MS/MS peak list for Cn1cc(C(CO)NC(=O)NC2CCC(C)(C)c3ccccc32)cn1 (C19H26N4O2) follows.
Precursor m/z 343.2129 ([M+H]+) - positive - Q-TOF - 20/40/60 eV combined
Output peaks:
m=83.061;h=316, m=91.055;h=41, m=95.061;h=68, m=96.069;h=134, m=97.076;h=75, m=103.051;h=20, m=115.055;h=52, m=117.070;h=372, m=124.087;h=26, m=125.071;h=999, m=131.086;h=34, m=159.117;h=336, m=219.150;h=46, m=261.160;h=38, m=343.213;h=57
Ion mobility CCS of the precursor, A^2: 177.6
